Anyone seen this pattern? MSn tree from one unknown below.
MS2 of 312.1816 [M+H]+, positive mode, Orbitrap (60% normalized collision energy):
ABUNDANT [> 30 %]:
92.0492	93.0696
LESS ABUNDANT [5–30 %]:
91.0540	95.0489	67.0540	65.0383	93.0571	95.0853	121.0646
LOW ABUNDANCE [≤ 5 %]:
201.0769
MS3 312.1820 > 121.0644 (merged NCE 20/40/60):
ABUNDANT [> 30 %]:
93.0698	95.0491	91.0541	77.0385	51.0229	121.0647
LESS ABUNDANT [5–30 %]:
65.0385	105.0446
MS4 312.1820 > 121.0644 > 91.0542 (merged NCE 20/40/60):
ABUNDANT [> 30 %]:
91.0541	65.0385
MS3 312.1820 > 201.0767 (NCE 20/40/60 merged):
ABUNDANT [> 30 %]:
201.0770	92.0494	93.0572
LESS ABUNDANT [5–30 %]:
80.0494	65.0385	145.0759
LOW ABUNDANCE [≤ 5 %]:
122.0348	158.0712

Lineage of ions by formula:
C17H22N5O+ -(C9H13N5)-> C8H9O+ -(CH2O)-> C7H7+
C17H22N5O+ -(C7H13N)-> C10H9N4O+
Q: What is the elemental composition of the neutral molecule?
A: C17H21N5O
Q: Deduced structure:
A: NC1CC2CC(C(=O)Nc3cnn(Cc4cccnc4)c3)CC12
Q: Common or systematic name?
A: rac-(1R,5R,6S)-6-amino-N-{1-[(pyridin-3-yl)methyl]-1H-pyrazol-4-yl}bicyclo[3.2.0]heptane-3-carboxamide
